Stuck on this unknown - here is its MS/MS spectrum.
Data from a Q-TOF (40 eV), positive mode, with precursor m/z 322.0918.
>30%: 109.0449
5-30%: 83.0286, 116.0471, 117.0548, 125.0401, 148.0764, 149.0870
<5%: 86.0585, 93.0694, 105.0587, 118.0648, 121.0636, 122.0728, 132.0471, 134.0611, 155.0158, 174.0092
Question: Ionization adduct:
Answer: [M+H-CH3OH]+
Question: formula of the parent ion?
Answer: C16H17FNO3S+
Question: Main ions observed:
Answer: 118.0648 C8H8N+; 109.0449 C7H6F+
Question: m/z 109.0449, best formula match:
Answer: C7H6F+
Question: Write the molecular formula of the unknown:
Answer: C17H20FNO4S
Question: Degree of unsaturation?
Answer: 8
Question: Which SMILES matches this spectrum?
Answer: COCC(NS(=O)(=O)c1cccc(C)c1F)c1cccc(OC)c1
